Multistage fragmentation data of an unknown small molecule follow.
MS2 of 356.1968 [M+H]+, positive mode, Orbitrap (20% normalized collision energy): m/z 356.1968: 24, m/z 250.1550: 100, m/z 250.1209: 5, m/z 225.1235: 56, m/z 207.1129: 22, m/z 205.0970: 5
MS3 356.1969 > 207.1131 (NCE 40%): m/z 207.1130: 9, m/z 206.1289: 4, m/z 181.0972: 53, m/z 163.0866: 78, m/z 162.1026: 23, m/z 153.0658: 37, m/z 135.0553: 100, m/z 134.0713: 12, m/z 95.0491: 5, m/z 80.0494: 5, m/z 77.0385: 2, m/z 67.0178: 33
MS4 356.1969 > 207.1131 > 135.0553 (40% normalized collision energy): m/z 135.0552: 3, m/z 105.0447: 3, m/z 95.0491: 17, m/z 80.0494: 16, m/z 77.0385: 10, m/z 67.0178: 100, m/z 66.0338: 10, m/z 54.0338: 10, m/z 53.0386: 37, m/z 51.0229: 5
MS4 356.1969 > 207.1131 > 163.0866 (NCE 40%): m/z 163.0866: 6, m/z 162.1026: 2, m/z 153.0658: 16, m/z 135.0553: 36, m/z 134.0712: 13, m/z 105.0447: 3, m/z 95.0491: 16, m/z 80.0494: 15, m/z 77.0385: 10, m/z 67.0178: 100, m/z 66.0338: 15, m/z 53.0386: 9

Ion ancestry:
C20H26N3O3+ -(C9H11NO)-> C11H15N2O2+ -(C4H8O)-> C7H7N2O+
C20H26N3O3+ -(C9H11NO)-> C11H15N2O2+ -(C2H4O)-> C9H11N2O+
So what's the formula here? C20H25N3O3
Canonical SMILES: CCn1nc(C(=O)N2CCOc3ccccc3C2)c2c1C(C)OC(C)C2
